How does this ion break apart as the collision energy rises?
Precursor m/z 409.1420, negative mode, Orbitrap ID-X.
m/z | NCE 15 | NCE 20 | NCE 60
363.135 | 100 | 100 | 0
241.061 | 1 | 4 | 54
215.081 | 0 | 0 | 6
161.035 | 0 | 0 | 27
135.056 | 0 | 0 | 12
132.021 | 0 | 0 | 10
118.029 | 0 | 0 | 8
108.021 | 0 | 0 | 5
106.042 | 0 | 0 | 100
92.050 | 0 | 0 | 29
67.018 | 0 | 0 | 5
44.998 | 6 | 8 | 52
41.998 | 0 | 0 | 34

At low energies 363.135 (C21H19N2O4-) dominates the spectrum; 106.042 (C7H6O-) does so at high energies.
Precursor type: [M+HCOO]-. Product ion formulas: 363.135 C21H19N2O4-; 241.061 C13H9N2O3-; 161.035 C8H5N2O2-; 135.056 C7H7N2O-; 106.042 C7H6O-; 92.050 C6H6N-; 41.998 CNO-. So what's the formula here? C21H20N2O4. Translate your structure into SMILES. COc1ccc(CC(=O)Nc2cccc(C(=O)NCc3ccco3)c2)cc1. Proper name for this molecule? N-(2-furylmethyl)-3-{[(4-methoxyphenyl)acetyl]amino}benzamide.
